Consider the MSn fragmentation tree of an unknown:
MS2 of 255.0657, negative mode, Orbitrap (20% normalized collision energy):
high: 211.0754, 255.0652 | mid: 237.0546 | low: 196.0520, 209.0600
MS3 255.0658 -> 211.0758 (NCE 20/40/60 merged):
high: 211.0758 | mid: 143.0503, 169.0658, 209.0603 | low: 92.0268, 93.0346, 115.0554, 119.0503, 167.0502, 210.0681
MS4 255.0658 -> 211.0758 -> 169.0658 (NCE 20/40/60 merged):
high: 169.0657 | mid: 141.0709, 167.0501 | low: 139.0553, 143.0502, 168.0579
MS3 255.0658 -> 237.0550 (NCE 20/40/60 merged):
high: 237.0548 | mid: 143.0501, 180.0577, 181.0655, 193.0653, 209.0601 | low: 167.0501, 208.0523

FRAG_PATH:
C15H11O4- -(CO2)-> C14H11O2- -(C2H2O)-> C12H9O-
C15H11O4- -(H2O)-> C15H9O3-
1. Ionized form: [M-H]-
2. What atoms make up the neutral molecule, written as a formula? C15H12O4
3. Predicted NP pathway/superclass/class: Shikimates and Phenylpropanoids / Coumarins
4. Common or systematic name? Hydrangenol
5. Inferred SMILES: O=C1OC(c2ccc(O)cc2)Cc2cccc(O)c21
